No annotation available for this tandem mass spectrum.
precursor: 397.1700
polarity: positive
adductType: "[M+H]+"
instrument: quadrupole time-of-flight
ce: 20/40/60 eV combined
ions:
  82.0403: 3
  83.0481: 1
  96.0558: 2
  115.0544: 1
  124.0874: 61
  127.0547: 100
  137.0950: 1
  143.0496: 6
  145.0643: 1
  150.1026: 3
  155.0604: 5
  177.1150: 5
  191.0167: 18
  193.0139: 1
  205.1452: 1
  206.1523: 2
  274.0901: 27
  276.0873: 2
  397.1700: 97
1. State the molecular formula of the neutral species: C21H24N4O2S
2. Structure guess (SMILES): C1(c2nnc3n2CCCC3)CCCCN1S(=O)(=O)c1cccc2ccccc12
